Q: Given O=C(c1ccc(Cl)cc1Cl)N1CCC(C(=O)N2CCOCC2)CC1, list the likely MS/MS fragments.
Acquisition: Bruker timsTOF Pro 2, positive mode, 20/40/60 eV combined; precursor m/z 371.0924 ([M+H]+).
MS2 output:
- 144.961 | 167 (C6H3Cl2+),
- 172.956 | 999 (C7H3Cl2O+),
- 284.024 | 162 (C13H12Cl2NO2+),
- 371.093 | 391 (C17H21Cl2N2O3+)
